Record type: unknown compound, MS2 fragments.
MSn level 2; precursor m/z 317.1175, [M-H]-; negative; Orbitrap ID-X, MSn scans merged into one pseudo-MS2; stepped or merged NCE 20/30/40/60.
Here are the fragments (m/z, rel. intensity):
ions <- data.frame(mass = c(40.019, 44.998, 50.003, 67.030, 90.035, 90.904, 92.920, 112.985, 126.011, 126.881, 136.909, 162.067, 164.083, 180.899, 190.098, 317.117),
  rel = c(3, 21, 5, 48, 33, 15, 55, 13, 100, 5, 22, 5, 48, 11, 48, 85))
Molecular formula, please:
C16H19ClN4O
Which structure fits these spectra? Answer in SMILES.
C1CN(c2ccccc2Cl)CCN1c1nc(=O)cc(CC)[nH]1
